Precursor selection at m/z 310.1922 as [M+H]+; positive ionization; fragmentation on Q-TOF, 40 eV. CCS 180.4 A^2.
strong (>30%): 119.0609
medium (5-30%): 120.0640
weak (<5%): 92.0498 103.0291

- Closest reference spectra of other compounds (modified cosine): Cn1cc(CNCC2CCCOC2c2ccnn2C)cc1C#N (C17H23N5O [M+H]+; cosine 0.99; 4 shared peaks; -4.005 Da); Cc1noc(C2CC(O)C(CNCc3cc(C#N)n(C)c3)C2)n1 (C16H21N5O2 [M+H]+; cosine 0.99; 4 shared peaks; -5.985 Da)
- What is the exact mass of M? 309.1841
- Formulas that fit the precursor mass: C19H23N3O (+2.6 ppm), C17H28NO2P (-2.7 ppm), C18H28ClNO (-3.3 ppm); 15 CHNOPSFCl formulas within 10 ppm
- Neutral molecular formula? C19H23N3O
- Which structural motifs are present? alcohol, tertiary amine, nitrile, benzene ring, pyrrolidine
- Structure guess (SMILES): Cn1cc(CN2CCCC2(CO)Cc2ccccc2)cc1C#N
